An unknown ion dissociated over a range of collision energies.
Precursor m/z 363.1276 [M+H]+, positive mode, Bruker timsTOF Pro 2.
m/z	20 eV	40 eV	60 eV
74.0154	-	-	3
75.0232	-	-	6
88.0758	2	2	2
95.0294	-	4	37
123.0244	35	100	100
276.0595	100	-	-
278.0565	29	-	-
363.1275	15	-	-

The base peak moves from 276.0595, C15H12ClFNO+, at the lowest energy to 123.0244, C7H4FO+, at the highest.
1. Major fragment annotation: 276.0595 C15H12ClFNO+, 123.0244 C7H4FO+, 95.0294 C6H4F+
2. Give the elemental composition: C19H20ClFN2O2
3. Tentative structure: O=C(NCC(c1ccc(Cl)cc1)N1CCOCC1)c1ccccc1F
4. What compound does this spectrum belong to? N-[2-(4-chlorophenyl)-2-(morpholin-4-yl)ethyl]-2-fluorobenzamide
